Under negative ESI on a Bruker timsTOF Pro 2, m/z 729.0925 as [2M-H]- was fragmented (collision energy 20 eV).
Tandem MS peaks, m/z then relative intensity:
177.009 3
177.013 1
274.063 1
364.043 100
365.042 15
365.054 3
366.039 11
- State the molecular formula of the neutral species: C17H16ClNO4S
